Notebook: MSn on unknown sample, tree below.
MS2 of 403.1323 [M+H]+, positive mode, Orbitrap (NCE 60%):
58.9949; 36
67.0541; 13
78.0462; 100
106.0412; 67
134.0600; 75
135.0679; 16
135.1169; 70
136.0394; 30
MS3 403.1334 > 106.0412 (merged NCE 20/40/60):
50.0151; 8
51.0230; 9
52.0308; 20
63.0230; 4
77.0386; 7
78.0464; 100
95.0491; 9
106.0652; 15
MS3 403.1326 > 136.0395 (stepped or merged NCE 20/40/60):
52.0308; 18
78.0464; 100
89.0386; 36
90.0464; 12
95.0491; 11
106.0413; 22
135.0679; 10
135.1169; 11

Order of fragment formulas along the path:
C20H23N2O5S+ -(C13H17N2O4S)-> C7H6O+
C20H23N2O5S+ -(C13H17NO3S)-> C7H6NO2+
{"formula": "C20H22N2O5S", "smiles": "CCOC(=O)C1CSC(Cc2ccc(OCc3ccc([N+](=O)[O-])cc3)cc2)N1"}
